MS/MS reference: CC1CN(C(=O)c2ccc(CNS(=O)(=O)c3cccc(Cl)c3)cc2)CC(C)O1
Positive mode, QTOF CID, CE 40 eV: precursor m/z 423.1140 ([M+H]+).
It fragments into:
msms <- data.frame(masses = c(308.015, 132.045, 104.050),
  heights = c(429, 999, 90),
  assignment = c("C14H11ClNO3S+", "C8H6NO+", "C7H6N+"))
